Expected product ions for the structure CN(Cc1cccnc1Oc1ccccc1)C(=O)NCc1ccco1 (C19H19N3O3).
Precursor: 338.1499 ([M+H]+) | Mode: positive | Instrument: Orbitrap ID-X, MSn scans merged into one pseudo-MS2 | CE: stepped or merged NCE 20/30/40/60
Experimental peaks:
LARGE, above 30% of base peak: 184.076 | MEDIUM, 5-30%: 78.034; 81.033; 91.054; 96.044; 128.062; 129.070; 154.065; 156.081; 183.068; 338.149 | SMALL, below 5%: 51.023; 95.049; 166.065; 264.102; 270.124
